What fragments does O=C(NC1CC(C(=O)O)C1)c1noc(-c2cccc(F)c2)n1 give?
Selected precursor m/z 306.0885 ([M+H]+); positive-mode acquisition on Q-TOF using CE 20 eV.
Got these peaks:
intense (> 30 %):
123.024, 123.027, 288.077 [C14H11FN3O3+]
moderate (5–30 %):
99.044 [C5H7O2+]
Collision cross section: 258.0
